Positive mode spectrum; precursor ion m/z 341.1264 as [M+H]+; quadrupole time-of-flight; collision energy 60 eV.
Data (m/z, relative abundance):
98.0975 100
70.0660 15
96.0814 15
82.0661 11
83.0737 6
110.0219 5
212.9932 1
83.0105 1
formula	C12H19F3N4O2S
groups	tertiary amine; sulfonamide; piperidine; pyrazole; trifluoromethyl
smiles	CN1CCC(N(C)S(=O)(=O)c2cnn(CC(F)(F)F)c2)CC1
